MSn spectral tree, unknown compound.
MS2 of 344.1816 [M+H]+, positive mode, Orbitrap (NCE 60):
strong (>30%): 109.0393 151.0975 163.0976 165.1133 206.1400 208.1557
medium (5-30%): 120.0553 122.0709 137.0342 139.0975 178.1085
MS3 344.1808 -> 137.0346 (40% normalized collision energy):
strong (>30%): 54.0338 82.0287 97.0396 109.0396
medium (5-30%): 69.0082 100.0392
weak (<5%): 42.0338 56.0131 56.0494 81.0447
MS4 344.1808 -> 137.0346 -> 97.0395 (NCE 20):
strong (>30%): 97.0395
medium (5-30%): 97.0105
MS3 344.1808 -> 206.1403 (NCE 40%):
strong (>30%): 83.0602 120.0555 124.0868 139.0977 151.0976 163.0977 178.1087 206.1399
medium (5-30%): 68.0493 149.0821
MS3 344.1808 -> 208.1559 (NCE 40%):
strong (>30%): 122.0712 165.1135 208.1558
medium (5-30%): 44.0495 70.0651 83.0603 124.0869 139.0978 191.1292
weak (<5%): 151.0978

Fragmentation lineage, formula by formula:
C16H22N7O2+ -(C10H17N5)-> C6H5N2O2+ -(C2O)-> C4H5N2O+
C16H22N7O2+ -(C6H6N2O2)-> C10H16N5+
C16H22N7O2+ -(C6H4N2O2)-> C10H18N5+
{"formula": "C16H21N7O2", "smiles": "CN(C)c1ccc(N2CCN(C(=O)COc3ncccn3)CC2)nn1"}
